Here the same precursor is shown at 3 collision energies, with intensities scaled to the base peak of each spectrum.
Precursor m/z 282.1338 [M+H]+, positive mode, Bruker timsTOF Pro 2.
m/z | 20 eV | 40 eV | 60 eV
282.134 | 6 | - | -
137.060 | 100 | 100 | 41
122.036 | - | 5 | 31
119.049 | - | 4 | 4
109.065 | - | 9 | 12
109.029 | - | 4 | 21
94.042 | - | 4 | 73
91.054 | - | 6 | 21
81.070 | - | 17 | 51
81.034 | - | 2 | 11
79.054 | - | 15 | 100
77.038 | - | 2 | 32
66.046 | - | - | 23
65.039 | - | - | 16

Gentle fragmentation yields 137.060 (C8H9O2+) as the main ion, while stronger fragmentation makes 79.054 (C6H7+) the main ion.
fragments: 137.060 C8H9O2+, 122.036 C7H6O2+, 109.065 C7H9O+, 109.029 C6H5O2+, 94.042 C6H6O+, 91.054 C7H7+, 81.070 C6H9+, 81.034 C5H5O+
formula: C14H19NO5
smiles: CC(C)c1occc1C(=O)N1CCOC(CC(=O)O)C1
